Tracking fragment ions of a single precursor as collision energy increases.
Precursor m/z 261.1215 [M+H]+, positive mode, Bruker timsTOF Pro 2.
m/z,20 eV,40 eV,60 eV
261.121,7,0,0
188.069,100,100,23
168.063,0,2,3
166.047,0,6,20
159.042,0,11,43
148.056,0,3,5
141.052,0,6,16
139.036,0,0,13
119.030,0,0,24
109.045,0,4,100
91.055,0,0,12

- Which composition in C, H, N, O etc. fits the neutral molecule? C12H15F3N2O
- Molecular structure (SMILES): c1(NCC(=O)NCC)cccc(C(F)(F)F)c1C
